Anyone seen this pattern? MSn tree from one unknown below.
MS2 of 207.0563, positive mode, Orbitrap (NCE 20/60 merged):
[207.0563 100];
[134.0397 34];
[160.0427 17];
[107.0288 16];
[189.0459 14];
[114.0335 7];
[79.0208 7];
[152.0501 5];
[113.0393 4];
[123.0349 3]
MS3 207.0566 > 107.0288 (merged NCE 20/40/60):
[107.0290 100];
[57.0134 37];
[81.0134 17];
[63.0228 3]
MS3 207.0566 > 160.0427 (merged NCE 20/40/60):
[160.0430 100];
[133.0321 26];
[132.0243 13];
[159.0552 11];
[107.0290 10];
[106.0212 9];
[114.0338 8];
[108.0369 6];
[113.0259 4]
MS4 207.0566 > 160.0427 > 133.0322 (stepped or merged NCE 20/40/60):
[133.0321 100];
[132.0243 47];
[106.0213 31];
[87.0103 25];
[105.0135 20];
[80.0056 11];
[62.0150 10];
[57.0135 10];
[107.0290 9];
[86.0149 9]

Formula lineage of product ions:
C10H8FN2O2+ -(CH3O2)-> C9H5FN2+ -(CHN)-> C8H4FN+
Ionized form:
[M+H]+
Write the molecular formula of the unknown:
C10H7FN2O2
What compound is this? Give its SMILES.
O=C(O)c1ccn(-c2cccc(F)c2)n1
